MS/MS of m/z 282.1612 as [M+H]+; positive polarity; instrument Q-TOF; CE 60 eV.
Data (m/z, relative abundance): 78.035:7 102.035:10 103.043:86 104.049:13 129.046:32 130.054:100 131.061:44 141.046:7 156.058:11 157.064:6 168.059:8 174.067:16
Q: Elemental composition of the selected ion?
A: C17H20N3O+
Q: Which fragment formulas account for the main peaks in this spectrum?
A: 174.067 C9H8N3O+, 168.059 C10H6N3+, 156.058 C9H6N3+, 141.046 C9H5N2+, 130.054 C8H6N2+, 129.046 C8H5N2+, 103.043 C7H5N+, 78.035 C5H4N+
Q: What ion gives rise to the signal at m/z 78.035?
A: C5H4N+
Q: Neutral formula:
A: C17H19N3O
Q: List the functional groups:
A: amide, pyridine
Q: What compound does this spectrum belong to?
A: N-{spiro[2.5]octan-1-yl}-1,6-naphthyridine-4-carboxamide
Q: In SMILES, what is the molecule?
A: O=C(NC1CC12CCCCC2)c1ccnc2ccncc12
